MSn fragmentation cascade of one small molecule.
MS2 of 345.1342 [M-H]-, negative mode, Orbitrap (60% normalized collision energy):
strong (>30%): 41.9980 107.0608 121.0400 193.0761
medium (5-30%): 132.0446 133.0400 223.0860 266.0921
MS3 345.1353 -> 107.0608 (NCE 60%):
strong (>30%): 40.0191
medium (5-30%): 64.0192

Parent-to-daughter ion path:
C20H17N4O2- -(C14H10N2O2)-> C6H7N2-
Q: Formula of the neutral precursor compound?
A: C20H18N4O2
Q: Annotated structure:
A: Cc1ccnc(NC(=O)c2cccc(NC(=O)c3cccnc3)c2C)c1
